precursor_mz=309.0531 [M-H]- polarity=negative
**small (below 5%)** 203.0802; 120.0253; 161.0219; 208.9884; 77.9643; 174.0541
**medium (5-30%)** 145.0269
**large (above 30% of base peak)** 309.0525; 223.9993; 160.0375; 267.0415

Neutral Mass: 310.0599
Candidate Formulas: C11H13F3N2O3S (+1.5 ppm), C8H18Cl2F2N4S (+2.1 ppm), C10H15ClF4O4 (+2.8 ppm), C10H12F2N2O7 (-2.8 ppm), C13H20ClFOS2 (-7.9 ppm); 78 CHNOPSFCl formulas within 10 ppm
Formula: C11H13F3N2O3S
Smiles: CC(=O)NCCNS(=O)(=O)c1cccc(C(F)(F)F)c1
Instrument: Bruker timsTOF Pro 2
Collision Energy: stepped 20/40/60 eV
Ccs: 167.5
